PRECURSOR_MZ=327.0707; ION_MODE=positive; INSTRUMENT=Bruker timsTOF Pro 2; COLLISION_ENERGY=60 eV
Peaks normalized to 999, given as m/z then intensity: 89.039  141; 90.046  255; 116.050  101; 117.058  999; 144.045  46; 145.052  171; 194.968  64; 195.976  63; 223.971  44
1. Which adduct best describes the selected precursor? [M+H]+
2. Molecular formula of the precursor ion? C14H20BrN2O2+
3. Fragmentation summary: 145.052 C9H7NO+, 117.058 C8H7N+, 116.050 C8H6N+
4. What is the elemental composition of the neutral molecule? C14H19BrN2O2
5. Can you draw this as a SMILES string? CC(C)C(O)CNC(=O)c1cc(Br)cnc1C1CC1
6. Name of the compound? 5-bromo-2-cyclopropyl-N-(2-hydroxy-3-methylbutyl)pyridine-3-carboxamide
